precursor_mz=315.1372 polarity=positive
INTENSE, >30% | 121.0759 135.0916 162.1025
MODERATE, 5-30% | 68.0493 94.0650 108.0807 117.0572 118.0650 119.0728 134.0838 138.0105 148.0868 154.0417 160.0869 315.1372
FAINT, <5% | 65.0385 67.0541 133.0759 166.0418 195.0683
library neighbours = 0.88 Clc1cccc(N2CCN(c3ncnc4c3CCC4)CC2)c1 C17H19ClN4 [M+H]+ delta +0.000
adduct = [M+H]+
formula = C17H19ClN4
fragments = 162.1025 C9H12N3+; 121.0759 C7H9N2+; 118.0650 C8H8N+
smiles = Clc1ccccc1N1CCN(c2cc(C3CC3)ncn2)CC1
name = 4-[4-(2-chlorophenyl)piperazin-1-yl]-6-cyclopropylpyrimidine
instrument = Orbitrap ID-X
collision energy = 60% (normalized)
